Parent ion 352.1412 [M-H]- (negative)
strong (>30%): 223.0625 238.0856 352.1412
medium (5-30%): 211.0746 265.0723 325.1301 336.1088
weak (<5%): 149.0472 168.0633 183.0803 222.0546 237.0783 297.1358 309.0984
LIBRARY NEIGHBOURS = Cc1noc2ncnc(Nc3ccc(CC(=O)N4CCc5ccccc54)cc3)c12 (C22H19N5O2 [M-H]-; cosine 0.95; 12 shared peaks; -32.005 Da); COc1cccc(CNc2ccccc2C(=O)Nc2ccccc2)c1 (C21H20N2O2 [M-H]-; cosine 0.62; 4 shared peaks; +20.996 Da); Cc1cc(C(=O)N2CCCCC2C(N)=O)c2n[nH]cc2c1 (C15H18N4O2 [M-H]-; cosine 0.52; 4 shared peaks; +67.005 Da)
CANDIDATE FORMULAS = C18H19N5O3 (-0.9 ppm), C16H16FN9 (-7.9 ppm), C13H25F2N5S2 (-9.8 ppm); 53 CHNOPSFCl formulas within 10 ppm
FORMULA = C18H19N5O3
PRECURSOR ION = C18H18N5O3-
FRAGMENTS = 336.1088 C17H14N5O3-, 325.1301 C17H17N4O3-, 265.0723 C14H9N4O2-, 223.0625 C12H7N4O-, 149.0472 C6H5N4O-
SMILES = Cc1noc2ncnc(Nc3ccc(CC(=O)N4CCOCC4)cc3)c12
INSTRUMENT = Bruker timsTOF Pro 2
COLLISION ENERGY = 40 eV
CCS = 198.0
